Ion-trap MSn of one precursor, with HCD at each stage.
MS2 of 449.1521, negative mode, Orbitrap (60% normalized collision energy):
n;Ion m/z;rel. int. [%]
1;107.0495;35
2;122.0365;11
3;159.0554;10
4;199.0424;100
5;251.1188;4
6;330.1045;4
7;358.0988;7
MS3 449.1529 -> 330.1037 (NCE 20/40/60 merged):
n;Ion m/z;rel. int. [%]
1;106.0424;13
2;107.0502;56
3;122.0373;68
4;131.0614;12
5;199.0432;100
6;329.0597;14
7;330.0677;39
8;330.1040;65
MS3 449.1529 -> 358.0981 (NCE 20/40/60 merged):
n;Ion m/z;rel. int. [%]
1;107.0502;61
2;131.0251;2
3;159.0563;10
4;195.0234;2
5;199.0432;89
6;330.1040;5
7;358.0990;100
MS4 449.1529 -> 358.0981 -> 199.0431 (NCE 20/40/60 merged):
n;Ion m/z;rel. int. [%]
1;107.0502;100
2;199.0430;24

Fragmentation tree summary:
C25H25N2O4S- -(C8H7O)-> C17H18N2O3S-
C25H25N2O4S- -(C7H7)-> C18H18N2O4S- -(C9H7N2O)-> C9H11O3S-
Question: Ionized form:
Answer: [M-H]-
Question: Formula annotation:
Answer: C25H26N2O4S
Question: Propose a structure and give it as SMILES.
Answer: C1Cc2cc(NS(=O)(=O)c3cc(C)ccc3OCC)ccc2N(Cc2ccccc2)C1=O
